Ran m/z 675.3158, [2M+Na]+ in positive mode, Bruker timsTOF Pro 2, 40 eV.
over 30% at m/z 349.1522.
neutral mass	326.1630
formula	C19H22N2O3
